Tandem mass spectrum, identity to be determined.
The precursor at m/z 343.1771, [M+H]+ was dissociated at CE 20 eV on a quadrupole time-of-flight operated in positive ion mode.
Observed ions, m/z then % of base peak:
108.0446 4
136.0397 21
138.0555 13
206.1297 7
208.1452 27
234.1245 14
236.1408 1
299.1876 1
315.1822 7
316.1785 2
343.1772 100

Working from [M+H]+: M = 343.1771 - 1.0073 = 342.1698 Da.
Q: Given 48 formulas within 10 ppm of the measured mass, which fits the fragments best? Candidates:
C15H23FN4O4 -1.5 ppm, 98%
C18H22N4O3 +1.8 ppm, 98%
C16H27N2O4P -3.0 ppm, 98%
Candidate C18H22N4O3 preferred (+1.8 ppm, RDBE 10); candidates such as C15H23FN4O4 achieve the same coverage only with more heteroatom kinds.
Fragment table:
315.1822 C17H23N4O2+, loss of carbon monoxide (CO)
234.1245 C12H16N3O2+, loss of C6H7NO
208.1452 C11H18N3O+, loss of C7H5NO2
206.1297 C11H16N3O+, loss of C7H7NO2
138.0555 C7H8NO2+, loss of C11H15N3O
136.0397 C7H6NO2+, loss of C11H17N3O
108.0446 C6H6NO+, loss of C12H17N3O2
Structural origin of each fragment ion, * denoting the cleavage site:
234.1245 *C(=O)N1CC2CCCC2(c2nnc(CC)o2)C1
208.1452 *N1CC2CCCC2(c2nnc(CC)o2)C1
206.1297 *N1CC2CCCC2(c2nnc(CC)o2)C1
138.0555 *C(=O)c1conc1C1CC1
The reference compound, N1(C(=O)c2conc2C2CC2)CC2CCCC2(c2nnc(CC)o2)C1, has the formula C18H22N4O3.
